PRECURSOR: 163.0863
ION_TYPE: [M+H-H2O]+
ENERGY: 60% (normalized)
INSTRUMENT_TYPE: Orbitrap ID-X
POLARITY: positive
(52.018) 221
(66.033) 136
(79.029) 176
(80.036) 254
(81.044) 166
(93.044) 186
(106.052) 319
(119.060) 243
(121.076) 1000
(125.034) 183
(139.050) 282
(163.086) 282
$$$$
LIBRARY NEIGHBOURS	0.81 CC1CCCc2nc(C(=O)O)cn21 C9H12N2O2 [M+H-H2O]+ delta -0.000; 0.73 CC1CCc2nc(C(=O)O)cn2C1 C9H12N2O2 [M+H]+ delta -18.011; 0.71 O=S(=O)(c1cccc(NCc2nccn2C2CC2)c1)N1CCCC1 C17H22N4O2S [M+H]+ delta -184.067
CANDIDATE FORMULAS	C9H12N2O2 (-1.6 ppm), C4H13ClN6 (+3.1 ppm)
FORMULA	C9H12N2O2
PRECURSOR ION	C9H11N2O+
GROUPS	carboxylic acid; imidazole
SMILES	CC1CCCc2ncc(C(=O)O)n21
